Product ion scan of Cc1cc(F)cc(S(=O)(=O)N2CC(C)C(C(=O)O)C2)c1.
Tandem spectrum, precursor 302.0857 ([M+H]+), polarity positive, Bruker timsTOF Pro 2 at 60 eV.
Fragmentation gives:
109.045|100; 83.029|58; 89.039|6; 82.065|3
